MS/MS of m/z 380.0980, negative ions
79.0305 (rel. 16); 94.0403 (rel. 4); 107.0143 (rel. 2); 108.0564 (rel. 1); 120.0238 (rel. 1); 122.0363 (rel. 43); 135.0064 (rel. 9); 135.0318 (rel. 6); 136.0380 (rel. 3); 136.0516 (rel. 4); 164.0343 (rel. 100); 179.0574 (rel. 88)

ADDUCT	[M-H]-
FORMULA	C16H14F3N5O3
SMILES	Cn1c(=O)c2c(ncn2CC(=O)Nc2ccc(C(F)(F)F)cc2)n(C)c1=O
NAME	2-(1,3-dimethyl-2,6-dioxo-2,3,6,7-tetrahydro-1H-purin-7-yl)-N-[4-(trifluoromethyl)phenyl]acetamide
INSTRUMENT	Bruker timsTOF Pro 2
COLLISION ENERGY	60 eV
CCS	187.4
